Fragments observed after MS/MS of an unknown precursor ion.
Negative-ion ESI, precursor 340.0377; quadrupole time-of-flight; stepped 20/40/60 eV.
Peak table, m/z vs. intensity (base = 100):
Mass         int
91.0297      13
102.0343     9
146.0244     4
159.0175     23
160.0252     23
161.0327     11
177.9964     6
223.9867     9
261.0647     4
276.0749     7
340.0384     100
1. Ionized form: [M-H]-
2. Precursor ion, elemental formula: C14H9F3N3O2S-
3. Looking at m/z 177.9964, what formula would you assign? C8H4NO2S-
4. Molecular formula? C14H10F3N3O2S
5. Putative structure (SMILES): N#Cc1ccc(CS(=O)(=O)Nc2cccc(C(F)(F)F)n2)cc1
